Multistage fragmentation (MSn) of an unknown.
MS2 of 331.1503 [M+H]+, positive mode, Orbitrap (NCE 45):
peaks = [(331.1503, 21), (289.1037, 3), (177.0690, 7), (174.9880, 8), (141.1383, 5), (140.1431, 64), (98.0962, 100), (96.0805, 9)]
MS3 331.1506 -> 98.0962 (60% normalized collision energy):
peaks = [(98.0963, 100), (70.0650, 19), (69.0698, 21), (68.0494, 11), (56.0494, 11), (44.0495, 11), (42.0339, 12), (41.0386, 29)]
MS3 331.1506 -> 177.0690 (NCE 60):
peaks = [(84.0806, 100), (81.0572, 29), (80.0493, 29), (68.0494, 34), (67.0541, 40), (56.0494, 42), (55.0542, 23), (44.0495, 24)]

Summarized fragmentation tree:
C15H27N2O2S2+ -(C9H15NO2S2)-> C6H12N+
C15H27N2O2S2+ -(C9H14S)-> C6H13N2O2S+
formula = C15H26N2O2S2
smiles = CCc1ccc(S(=O)(=O)NCC2CCN(C(C)C)CC2)s1
